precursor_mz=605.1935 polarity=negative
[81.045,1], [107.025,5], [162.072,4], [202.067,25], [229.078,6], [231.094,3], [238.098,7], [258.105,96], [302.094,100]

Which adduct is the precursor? [2M-H]-. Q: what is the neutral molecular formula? C15H14FN3O3. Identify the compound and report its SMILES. Cn1cc(C(=O)N2CCc3cc(F)c(C(=O)O)cc3C2)cn1. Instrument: Bruker timsTOF Pro 2. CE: stepped 20/40/60 eV. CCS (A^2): 243.0.
